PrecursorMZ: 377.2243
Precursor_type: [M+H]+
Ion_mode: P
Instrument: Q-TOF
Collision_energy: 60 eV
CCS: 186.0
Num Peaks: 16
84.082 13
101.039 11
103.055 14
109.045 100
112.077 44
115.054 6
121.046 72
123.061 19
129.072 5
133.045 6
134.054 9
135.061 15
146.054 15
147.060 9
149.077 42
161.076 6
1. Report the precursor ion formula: C21H30FN2O3+
2. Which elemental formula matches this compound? C21H29FN2O3
3. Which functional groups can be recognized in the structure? amide; benzene ring; piperidine; aryl fluoride
4. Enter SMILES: CC(C)C(=O)N1CCC(C(=O)NC2(c3ccc(F)cc3)CCOCC2)CC1
